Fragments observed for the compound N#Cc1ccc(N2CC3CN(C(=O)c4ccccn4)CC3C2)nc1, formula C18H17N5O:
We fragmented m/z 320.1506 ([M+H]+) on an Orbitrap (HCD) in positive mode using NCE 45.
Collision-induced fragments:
strong (>30%): 96.044 [C5H6NO+] 108.044 [C6H6NO+] 124.039
medium (5-30%): 44.049 [C2H6N+] 78.033 [C5H4N+] 146.071 [C8H8N3+] 320.150 [C18H18N5O+]
weak (<5%): 106.028 [C6H4NO+] 198.102 [C12H12N3+] 213.113 [C12H13N4+]
